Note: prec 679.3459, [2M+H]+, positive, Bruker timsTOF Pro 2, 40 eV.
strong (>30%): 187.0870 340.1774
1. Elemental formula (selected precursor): C36H43N10O4+
2. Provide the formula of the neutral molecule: C18H21N5O2
3. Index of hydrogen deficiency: 11
4. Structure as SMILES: Cc1nc(C2CCCN2C(=O)c2ccc3c(c2)ncn3C(C)C)no1
